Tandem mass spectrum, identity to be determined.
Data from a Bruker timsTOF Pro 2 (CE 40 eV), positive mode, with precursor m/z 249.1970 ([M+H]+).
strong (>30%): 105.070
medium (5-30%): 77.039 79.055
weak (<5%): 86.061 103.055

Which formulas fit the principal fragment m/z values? 105.070 C8H9+; 79.055 C6H7+; 77.039 C6H5+. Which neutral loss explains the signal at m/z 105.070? C7H16N2O. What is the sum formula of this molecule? C15H24N2O. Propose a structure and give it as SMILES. CCC(Cc1ccc(C)cc1)N(C)C(=O)CCN. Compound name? 3-amino-N-methyl-N-[1-(4-methylphenyl)butan-2-yl]propanamide.
